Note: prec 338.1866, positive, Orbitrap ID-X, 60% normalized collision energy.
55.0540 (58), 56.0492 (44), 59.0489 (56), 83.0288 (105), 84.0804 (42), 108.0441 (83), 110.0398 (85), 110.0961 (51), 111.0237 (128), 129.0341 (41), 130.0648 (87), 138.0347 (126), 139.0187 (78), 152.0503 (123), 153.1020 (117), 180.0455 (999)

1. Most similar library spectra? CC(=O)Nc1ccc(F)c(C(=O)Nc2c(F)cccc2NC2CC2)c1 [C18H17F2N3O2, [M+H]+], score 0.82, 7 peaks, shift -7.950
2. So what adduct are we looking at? [M+H]+
3. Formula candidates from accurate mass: C10H21F2N9O2 (+2.1 ppm), C17H24FN3O3 (-2.5 ppm), C10H24FN9OS (-4.5 ppm); 16 CHNOPSFCl formulas within 5 ppm
4. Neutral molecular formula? C17H24FN3O3
5. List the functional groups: amide, alcohol, tertiary amine, benzene ring, piperazine, aryl fluoride
6. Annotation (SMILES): CCC(CO)N1CCN(C(=O)c2cc(NC(C)=O)ccc2F)CC1
